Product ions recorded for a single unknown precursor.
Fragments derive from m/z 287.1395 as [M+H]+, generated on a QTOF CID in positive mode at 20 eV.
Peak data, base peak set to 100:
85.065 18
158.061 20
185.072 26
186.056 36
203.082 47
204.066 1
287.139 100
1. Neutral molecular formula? C16H18N2O3
2. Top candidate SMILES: COc1ccc2nc(C(=O)NC3(C)CCOC3)ccc2c1
